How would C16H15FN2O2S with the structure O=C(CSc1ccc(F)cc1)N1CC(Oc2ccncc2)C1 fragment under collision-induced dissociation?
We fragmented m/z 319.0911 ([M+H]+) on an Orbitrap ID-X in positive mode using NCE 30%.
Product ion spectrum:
mz: [56.0495, 96.0444, 141.0172, 180.9847, 224.0551, 319.0930]
abundance: [100, 82, 24, 6, 4, 3]
ann: ["C3H6N+", "C5H6NO+", "C7H6FS+", null, "C11H11FNOS+", "C16H16FN2O2S+"]
